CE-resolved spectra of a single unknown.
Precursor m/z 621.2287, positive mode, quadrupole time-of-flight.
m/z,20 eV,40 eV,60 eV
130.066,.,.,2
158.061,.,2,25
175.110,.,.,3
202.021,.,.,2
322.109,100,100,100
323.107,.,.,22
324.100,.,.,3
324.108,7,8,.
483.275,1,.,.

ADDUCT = [2M+Na]+
FORMULA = C14H21NO4S
SMILES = C1CCCC(C)N1S(=O)(=O)c1cc(OC)ccc1OC
